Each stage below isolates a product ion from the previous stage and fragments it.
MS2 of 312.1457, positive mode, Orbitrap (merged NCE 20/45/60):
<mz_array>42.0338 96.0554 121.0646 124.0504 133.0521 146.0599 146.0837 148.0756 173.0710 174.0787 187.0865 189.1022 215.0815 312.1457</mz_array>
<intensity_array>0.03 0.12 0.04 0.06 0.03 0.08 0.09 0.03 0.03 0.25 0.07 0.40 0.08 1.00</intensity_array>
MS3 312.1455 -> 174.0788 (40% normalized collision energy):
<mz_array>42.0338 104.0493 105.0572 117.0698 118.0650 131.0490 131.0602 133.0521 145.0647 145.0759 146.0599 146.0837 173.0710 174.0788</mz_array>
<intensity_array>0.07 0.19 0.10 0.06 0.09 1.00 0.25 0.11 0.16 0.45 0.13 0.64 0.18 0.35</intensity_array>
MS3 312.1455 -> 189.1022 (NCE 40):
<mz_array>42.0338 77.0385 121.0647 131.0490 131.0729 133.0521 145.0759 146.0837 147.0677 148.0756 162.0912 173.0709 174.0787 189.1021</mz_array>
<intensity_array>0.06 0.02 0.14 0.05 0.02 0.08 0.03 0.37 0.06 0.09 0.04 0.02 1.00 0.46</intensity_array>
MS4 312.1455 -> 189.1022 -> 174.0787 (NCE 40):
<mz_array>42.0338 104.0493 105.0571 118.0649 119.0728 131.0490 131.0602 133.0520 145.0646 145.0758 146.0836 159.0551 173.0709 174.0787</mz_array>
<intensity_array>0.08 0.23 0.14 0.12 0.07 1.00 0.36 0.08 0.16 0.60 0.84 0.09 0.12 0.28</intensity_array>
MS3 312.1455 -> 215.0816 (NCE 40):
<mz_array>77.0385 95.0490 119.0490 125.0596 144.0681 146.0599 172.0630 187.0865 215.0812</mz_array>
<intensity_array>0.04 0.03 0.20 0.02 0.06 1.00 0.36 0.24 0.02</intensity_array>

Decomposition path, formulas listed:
C16H18N5O2+ -(C6H8N3O)-> C10H10N2O+
C16H18N5O2+ -(C5H5N3O)-> C11H13N2O+ -(CH3)-> C10H10N2O+
C16H18N5O2+ -(C4H7N3)-> C12H11N2O2+
1. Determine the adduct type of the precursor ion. [M+H]+
2. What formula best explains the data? C16H17N5O2
3. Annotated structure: COc1ccc(-c2cc(C(=O)Nc3cnn(C)c3)n(C)n2)cc1
